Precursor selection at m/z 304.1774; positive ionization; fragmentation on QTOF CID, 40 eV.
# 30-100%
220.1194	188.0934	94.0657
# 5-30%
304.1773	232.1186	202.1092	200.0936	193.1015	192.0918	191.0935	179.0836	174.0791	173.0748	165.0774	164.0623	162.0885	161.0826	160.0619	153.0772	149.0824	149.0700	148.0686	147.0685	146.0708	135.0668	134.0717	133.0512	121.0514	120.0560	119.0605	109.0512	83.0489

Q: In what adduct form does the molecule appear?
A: [M+H]+
Q: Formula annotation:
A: C15H21N5O2
Q: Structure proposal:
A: COCc1cc(N(CC2CCOC2)C2CC2)n2ncnc2n1
